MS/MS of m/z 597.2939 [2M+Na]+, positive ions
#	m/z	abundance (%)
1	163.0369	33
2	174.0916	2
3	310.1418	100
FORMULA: C17H21NO3
PRECURSOR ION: C34H42N2NaO6+
SMILES: O=C(CC1(C(=O)O)CCC1)N1CCCCc2ccccc21
INSTRUMENT: Bruker timsTOF Pro 2
COLLISION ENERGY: 60 eV
CCS: 247.7
